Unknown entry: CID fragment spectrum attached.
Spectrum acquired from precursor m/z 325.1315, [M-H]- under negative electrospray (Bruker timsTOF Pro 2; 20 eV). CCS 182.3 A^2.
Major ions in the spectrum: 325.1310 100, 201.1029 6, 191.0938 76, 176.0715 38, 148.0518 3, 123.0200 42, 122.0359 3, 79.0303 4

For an [M-H]- ion, the uncharged species has mass 325.1315 + 1.0073 = 326.1388 Da.
Entry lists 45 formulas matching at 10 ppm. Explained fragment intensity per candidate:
C10H18N10OS +0.6 ppm, 100%
C14H19FN4O4 -0.8 ppm, 100%
C17H18N4O3 +2.7 ppm, 100%
Result: C17H18N4O3 (+2.7 ppm, RDBE 11). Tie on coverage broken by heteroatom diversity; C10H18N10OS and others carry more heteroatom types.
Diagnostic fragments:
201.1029 C12H13N2O-, loss of C5H4N2O2
191.0938 C9H11N4O-, loss of C8H6O2
176.0715 C10H10NO2-, loss of C7H7N3O
148.0518 C7H6N3O-, loss of C10H11NO2
79.0303 C4H3N2-, loss of C13H14N2O3
Confirmed: Cc1ccc(C(=O)N2CCN(C(=O)c3cnccn3)CC2)c(O)c1 (C17H18N4O3).
